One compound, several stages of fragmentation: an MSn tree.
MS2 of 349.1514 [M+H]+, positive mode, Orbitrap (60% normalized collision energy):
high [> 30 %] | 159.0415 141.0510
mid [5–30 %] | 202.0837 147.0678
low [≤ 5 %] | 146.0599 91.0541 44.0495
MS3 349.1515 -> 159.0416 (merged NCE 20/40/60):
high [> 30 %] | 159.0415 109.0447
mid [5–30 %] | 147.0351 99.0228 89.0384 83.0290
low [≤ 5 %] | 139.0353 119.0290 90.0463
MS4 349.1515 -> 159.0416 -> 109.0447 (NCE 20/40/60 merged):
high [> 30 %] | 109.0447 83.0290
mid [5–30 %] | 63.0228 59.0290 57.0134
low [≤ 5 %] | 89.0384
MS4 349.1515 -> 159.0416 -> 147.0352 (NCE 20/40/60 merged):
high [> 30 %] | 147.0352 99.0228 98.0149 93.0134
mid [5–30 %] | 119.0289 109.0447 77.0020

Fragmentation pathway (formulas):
C19H20F3N2O+ -(C11H14N2O)-> C8H6F3+ -(CF2)-> C7H6F+
1. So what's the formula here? C19H19F3N2O
2. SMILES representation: O=c1cccc2n1CC1CC2CN(Cc2cccc(C(F)(F)F)c2)C1
